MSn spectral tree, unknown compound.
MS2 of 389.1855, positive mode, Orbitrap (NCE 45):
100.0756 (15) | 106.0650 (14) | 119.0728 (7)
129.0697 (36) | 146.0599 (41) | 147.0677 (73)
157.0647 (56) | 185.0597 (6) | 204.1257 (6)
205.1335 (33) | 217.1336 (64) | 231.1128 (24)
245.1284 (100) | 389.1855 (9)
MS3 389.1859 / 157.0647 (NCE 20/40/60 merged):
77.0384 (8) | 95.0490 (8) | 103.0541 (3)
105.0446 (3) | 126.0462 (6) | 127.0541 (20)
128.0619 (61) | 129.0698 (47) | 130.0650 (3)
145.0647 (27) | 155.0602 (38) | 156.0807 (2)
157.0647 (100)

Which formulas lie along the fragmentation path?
C24H25N2O3+, minus C13H16N2O2 gives C11H9O+
{"adduct": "[M+H]+", "formula": "C24H24N2O3", "smiles": "Cc1cc(NC(=O)COc2ccc3ccccc3c2)ccc1N1CCCCC1=O"}
